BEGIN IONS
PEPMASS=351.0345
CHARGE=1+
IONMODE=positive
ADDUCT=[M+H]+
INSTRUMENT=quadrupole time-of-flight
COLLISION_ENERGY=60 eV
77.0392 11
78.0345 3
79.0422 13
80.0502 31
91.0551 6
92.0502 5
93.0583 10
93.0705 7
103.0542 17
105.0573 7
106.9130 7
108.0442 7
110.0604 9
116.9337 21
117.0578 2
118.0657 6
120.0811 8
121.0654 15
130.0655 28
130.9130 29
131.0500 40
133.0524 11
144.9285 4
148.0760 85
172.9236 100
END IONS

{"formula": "C15H15BrN2O3", "fragments": "172.9236 C5H2BrO2+, 148.0760 C9H10NO+, 131.0500 C9H7O+", "rdbe": "9", "groups": "amide; pyridine; furan; aryl bromide", "smiles": "c1(C(=O)N(C)C2CCOC2c2cccnc2)ccoc1Br"}
